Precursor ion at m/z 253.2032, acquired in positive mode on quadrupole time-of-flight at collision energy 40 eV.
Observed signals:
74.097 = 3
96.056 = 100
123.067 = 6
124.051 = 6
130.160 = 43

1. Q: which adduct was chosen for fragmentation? [M+H]+
2. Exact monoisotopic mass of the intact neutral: 252.1950
3. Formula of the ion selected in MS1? C13H25N4O+
4. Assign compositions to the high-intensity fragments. 130.160 C8H20N+; 123.067 C5H7N4+; 96.056 C4H6N3+
5. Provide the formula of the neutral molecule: C13H24N4O
6. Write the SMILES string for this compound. CCCCN(CCCC)C(=O)Cc1nc(C)n[nH]1
